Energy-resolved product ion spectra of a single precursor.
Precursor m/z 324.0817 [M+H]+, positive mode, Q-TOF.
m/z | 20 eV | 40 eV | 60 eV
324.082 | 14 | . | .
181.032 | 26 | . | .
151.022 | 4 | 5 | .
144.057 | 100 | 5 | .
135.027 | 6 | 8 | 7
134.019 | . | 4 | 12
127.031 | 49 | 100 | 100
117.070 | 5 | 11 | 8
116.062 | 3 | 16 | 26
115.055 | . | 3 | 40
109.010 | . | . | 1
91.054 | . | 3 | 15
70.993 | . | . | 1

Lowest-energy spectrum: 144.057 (C5H7FN3O+) on top. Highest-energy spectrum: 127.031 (C5H4FN2O+) on top.
Fragments	144.057 C5H7FN3O+; 127.031 C5H4FN2O+; 117.070 C9H9+; 116.062 C4H7FN3+; 115.055 C9H7+; 91.054 C7H7+
Formula	C14H14FN3O3S
Smiles	Cc1[nH]nc(C(=O)NC2CCS(=O)(=O)c3ccccc32)c1F
